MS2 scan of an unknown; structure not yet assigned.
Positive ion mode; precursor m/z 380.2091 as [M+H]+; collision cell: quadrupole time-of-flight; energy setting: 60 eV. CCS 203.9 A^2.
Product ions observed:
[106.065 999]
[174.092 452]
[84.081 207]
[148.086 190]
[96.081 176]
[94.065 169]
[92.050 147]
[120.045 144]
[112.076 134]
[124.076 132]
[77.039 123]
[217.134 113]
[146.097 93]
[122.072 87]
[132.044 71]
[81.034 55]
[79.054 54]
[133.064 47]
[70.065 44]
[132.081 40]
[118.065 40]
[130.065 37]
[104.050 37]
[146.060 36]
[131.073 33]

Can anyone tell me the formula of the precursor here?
C21H26N5O2+
MS2 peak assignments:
174.092 C11H12NO+; 148.086 C8H10N3+; 120.045 C7H6NO+; 106.065 C7H8N+; 96.081 C6H10N+; 94.065 C6H8N+; 92.050 C6H6N+; 84.081 C5H10N+
Elemental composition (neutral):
C21H25N5O2
What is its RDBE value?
12
2D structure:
Cc1c(-c2cc(CN3CCCC(C(=O)Nc4ccccc4)C3)on2)cnn1C
